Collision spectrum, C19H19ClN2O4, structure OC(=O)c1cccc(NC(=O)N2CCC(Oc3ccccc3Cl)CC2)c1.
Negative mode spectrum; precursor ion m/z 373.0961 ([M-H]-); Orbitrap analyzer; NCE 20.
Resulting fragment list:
245.0921 / 100 C13H13N2O3- | 126.9950 / 92 C6H4ClO- | 373.0951 / 67 C19H18ClN2O4- | 162.0188 / 26 C8H4NO3- | 201.1033 / 6 C12H13N2O-
